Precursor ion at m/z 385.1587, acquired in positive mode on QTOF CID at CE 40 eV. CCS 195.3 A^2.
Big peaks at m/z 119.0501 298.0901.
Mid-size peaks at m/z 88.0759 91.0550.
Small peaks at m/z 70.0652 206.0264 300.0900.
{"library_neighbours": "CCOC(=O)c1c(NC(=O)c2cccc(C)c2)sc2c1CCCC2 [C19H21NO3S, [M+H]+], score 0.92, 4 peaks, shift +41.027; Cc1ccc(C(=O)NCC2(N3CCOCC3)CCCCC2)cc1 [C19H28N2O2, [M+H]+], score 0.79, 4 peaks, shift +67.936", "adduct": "[M+H]+", "neutral_mass": "384.1508", "formula": "C21H24N2O3S", "fragments": "298.0901 C17H16NO2S+, 119.0501 C8H7O+, 91.0550 C7H7+, 88.0759 C4H10NO+", "groups": "amide, benzene ring, morpholine, thiophene", "smiles": "Cc1ccc(C(=O)Nc2sc3c(c2C(=O)N2CCOCC2)CCCC3)cc1", "name": "4-methyl-N-[3-(morpholine-4-carbonyl)-4,5,6,7-tetrahydro-1-benzothiophen-2-yl]benzamide"}
